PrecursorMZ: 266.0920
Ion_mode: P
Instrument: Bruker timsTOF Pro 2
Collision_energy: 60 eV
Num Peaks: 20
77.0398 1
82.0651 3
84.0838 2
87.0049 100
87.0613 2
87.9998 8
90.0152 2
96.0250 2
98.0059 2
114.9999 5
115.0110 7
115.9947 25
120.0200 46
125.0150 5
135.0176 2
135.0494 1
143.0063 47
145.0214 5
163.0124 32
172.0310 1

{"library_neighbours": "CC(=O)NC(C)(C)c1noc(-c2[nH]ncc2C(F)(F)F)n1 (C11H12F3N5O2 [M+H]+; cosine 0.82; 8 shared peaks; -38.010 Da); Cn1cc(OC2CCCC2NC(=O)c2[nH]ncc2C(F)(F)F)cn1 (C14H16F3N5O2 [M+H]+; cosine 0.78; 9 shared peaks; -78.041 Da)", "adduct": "[M+H]+", "formula": "C10H11F4N3O", "fragments": "163.0124 C5H2F3N2O+, 145.0214 C5H3F2N2O+, 143.0063 C5HF2N2O+, 125.0150 C5H2FN2O+, 120.0200 C5H2N3O+", "smiles": "[nH]1ncc(C(F)(F)F)c1C(=O)N1CCC(F)CC1"}
